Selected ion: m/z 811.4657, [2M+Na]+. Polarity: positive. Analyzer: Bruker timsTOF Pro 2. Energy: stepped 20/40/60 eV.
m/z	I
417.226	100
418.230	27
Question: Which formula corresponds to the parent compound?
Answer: C23H30N4O2
